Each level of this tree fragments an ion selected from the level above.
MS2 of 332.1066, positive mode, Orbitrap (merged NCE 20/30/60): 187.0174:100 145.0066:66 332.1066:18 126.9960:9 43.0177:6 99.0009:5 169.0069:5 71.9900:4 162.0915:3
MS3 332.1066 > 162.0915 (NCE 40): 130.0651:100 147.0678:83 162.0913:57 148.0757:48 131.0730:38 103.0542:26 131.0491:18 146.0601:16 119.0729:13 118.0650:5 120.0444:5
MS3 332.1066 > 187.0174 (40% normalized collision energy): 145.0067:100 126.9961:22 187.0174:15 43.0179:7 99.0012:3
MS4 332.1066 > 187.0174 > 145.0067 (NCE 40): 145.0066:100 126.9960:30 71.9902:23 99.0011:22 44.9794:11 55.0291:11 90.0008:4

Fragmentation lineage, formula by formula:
C16H18N3O3S+ -(C6H6N2O2S)-> C10H12NO+
Which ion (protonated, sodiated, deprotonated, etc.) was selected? [M+H]+. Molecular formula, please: C16H17N3O3S. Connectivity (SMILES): C(C)(=O)Nc1nc(C(=O)N2CCCc3cccc(OC)c32)cs1.
